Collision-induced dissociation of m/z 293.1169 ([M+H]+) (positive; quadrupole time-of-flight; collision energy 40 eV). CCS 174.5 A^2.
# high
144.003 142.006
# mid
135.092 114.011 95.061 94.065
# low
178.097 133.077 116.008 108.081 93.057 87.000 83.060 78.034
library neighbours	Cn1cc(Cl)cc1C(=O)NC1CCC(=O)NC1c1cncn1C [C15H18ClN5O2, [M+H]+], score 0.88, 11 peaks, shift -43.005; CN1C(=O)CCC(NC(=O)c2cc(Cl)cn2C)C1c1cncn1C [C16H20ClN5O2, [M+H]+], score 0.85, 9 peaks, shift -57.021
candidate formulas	C17H18F2S (-0.4 ppm), C14H17ClN4O (+1.8 ppm), C11H18ClFN4O2 (-2.1 ppm), C13H17N4O2P (+2.4 ppm), C14H16F4O2 (+3.4 ppm); 41 CHNOPSFCl formulas within 10 ppm
formula	C14H17ClN4O
smiles	Cn1cc(C2CCCN2C(=O)c2cc(Cl)cn2C)cn1
name	4-[1-(4-chloro-1-methyl-1H-pyrrole-2-carbonyl)pyrrolidin-2-yl]-1-methyl-1H-pyrazole
